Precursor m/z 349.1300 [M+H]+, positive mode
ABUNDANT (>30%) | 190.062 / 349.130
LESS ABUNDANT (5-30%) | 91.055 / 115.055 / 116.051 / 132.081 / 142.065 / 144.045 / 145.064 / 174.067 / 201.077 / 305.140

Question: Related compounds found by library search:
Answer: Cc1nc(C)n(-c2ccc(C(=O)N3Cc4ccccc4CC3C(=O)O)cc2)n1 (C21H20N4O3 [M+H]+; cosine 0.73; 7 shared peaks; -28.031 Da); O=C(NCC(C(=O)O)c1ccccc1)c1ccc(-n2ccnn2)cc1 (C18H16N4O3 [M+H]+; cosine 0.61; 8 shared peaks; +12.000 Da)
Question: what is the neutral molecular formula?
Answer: C19H16N4O3
Question: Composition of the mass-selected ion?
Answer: C19H17N4O3+
Question: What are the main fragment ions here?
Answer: 305.140 C18H17N4O+; 145.064 C10H9O+; 144.045 C9H6NO+
Question: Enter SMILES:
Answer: O=C(O)C1Cc2ccccc2CN1C(=O)c1ccc(-n2ccnn2)cc1
Question: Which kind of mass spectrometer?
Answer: Bruker timsTOF Pro 2
Question: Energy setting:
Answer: stepped 20/40/60 eV
Question: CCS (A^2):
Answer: 194.9
